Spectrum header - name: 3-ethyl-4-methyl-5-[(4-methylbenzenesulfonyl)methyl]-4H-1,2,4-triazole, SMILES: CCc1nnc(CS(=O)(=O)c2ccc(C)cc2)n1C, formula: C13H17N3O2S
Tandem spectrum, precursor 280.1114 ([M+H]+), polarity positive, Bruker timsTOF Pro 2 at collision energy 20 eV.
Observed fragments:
above 30% of base peak	125.0953	280.1118 [C13H18N3O2S+]
5-30%	124.0875 [C6H10N3+]	140.0824	142.0979
below 5%	139.0218 [C7H7OS+]
CCS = 162.8
